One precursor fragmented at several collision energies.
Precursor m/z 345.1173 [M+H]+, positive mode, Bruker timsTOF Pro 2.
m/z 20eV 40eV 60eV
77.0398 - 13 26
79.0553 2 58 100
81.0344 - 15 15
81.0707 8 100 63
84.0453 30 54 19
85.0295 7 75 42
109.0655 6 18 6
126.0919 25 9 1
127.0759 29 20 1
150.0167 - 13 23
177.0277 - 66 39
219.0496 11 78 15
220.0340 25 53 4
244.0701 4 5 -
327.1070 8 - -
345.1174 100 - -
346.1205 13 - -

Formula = C14H15F3N4O3
Smiles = FC(F)(F)COc1cnc(-c2noc(CCC3CCCO3)n2)cn1
